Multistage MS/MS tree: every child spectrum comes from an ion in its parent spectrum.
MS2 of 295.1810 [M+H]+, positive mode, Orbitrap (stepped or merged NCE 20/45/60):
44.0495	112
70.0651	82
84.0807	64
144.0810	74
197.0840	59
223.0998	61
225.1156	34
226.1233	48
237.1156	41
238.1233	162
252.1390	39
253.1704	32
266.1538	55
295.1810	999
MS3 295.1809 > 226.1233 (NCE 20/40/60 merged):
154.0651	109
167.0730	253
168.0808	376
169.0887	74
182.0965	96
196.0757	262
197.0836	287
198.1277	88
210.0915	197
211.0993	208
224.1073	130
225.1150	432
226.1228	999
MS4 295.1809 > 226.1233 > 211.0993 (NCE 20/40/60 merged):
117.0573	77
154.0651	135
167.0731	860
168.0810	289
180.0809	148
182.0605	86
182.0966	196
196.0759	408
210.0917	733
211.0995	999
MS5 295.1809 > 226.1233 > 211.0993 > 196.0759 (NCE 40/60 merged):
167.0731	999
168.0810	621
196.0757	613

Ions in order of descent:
C19H23N2O+ -(C4H7N)-> C15H16NO+ -(CH3)-> C14H13NO+ -(CH3)-> C13H10NO+
Q: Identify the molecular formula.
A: C19H22N2O
Q: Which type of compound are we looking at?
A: Alkaloids and derivatives / Eburnan-type alkaloids
Q: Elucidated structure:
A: CCC12CCCN3CCc4c(n(c5ccccc45)C(=O)C1)C32
Q: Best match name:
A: eburnamonine
